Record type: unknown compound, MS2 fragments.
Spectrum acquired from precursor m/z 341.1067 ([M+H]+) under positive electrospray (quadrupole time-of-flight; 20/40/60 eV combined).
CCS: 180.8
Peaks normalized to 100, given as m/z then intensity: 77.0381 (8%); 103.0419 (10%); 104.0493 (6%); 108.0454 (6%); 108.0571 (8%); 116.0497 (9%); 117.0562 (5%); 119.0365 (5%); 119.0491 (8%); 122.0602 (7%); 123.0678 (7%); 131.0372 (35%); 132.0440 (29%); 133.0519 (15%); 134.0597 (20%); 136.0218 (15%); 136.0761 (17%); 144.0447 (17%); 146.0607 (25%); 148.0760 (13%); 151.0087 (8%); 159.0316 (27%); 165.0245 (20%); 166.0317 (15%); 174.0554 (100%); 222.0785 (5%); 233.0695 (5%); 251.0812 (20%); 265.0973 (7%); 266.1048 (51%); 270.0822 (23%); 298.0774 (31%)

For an [M+H]+ ion, the uncharged species has mass 341.1067 - 1.0073 = 340.0994 Da.
Taking C17H16N4O2S from the 86 candidates at 10 ppm (+0.1 ppm error, RDBE 12).
Explained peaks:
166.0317 C8H8NOS+, loss of C9H9N3O
136.0218 C7H6NS+, loss of C10H11N3O2
122.0602 C7H8NO+, loss of C10H9N3OS
103.0419 C7H5N+, loss of C10H12N3O2S
77.0381 C6H5+, loss of C11H12N4O2S; phenyl
Candidate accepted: COc1ccc(-n2cc(C(=O)Nc3ccccc3SC)nn2)cc1, C17H16N4O2S.
